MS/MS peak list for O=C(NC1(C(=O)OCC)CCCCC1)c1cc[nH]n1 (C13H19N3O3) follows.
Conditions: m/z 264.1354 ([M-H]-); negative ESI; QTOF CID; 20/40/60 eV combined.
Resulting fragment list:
# +++ [30-100%]
218.0942 / 190.0970 / 174.1023
# ++ [5-30%]
264.1328 / 200.0839 / 174.1215 / 105.0455 / 92.0242
Ion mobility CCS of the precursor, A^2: 172.1
